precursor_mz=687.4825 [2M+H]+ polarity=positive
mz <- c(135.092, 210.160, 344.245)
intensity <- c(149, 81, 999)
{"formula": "C19H29N5O", "fragments": "344.245 C19H30N5O+, 210.160 C11H20N3O+, 135.092 C8H11N2+", "smiles": "C1(NC(=O)c2cc(C(C)C)n(C(C)(C)C)n2)CCCc2c1cnn2C", "name": "1-tert-butyl-N-(1-methyl-4,5,6,7-tetrahydro-1H-indazol-4-yl)-5-(propan-2-yl)-1H-pyrazole-3-carboxamide", "instrument": "Bruker timsTOF Pro 2", "collision_energy": "20 eV", "ccs": "283.6"}
